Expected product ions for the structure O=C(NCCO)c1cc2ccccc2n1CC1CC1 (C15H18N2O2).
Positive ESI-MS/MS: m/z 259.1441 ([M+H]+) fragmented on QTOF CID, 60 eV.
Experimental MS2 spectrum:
mz = [70.0293,74.0606,77.0388,89.0389,91.0548,103.0548,115.0425,115.0542,116.0500,117.0577,118.0654,127.0541,128.0517,128.0626,130.0654,144.0453,154.0654,156.0804,167.0732,168.0791]
intensity = [4,4,19,100,20,20,8,23,40,11,9,10,9,20,41,15,79,14,9,10]
annotation = ["C3H4NO+","C3H8NO+","C6H5+","","","","C8H5N+","C9H7+","C8H6N+","C8H7N+","C8H8N+","C10H7+","C9H6N+","C10H8+","C9H8N+","C9H6NO+","C11H8N+","C11H10N+","C12H9N+","C12H10N+"]
